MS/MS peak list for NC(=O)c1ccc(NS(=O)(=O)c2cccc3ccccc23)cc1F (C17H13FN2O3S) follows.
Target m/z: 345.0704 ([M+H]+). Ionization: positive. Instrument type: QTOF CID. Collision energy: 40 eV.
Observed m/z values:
{"masses": [109.032,110.017,125.051,127.055,137.028,143.049,153.046,154.054,174.038,191.018,202.033,328.042],
 "heights": [4,5,7,100,52,6,2,69,3,4,8,4],
 "ann": ["","","C6H6FN2+","C10H7+","","","C7H6FN2O+","","","","","C17H11FNO3S+"]}
